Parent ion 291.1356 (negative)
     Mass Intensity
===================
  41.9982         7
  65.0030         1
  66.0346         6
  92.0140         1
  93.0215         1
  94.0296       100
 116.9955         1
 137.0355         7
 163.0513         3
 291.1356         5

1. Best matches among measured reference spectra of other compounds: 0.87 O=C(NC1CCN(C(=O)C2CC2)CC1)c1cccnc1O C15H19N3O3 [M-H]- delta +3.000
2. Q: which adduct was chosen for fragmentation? [M-H]-
3. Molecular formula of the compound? C15H20N2O4
4. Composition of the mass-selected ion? C15H19N2O4-
5. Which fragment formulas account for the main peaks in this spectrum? 137.0355 C6H5N2O2-; 94.0296 C5H4NO-; 41.9982 CNO-
6. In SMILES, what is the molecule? O=C(NC1CCOC2(CCOCC2)C1)c1cncc(O)c1
7. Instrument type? Orbitrap ID-X
8. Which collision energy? 60% (normalized)
